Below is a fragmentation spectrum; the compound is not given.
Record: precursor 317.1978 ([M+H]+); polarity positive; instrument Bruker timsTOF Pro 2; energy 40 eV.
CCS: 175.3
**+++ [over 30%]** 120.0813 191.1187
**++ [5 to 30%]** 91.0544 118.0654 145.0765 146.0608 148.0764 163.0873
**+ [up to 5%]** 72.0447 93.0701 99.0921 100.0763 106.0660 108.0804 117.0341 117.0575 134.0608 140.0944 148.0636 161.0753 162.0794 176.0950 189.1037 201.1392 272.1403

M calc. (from [M+H]+): 317.1978 - 1.0073 = 316.1905 Da
The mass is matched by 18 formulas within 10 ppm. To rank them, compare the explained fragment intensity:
C17H24N4O2 +1.9 ppm, 97%
C10H21FN10O +6.8 ppm, 84%
C12H25ClN8 +4.6 ppm, 81%
C8H26FN8O2P +1.5 ppm, 63%
C10H24N10S -0.3 ppm, 35%
With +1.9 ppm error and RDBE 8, C17H24N4O2 fits the fragments better than the alternatives.
Candidate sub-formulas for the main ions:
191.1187 C11H15N2O+, loss of C6H10N2O
163.0873 C9H11N2O+, loss of C8H14N2O
148.0764 C9H10NO+, loss of C8H15N3O
146.0608 C9H8NO+, loss of C8H17N3O
145.0765 C9H9N2+, loss of C8H16N2O2
120.0813 C8H10N+, loss of C9H15N3O2
118.0654 C8H8N+, loss of C9H17N3O2
Annotation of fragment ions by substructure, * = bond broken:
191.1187 *CNc1cc(C(=O)NCC)ccc1C
120.0813 *CNc1cc(*)ccc1C
118.0654 *CNc1cc(*)ccc1C
ID: CCCCc1noc(CNc2cc(C(=O)NCC)ccc2C)n1  FORMULA: C17H24N4O2
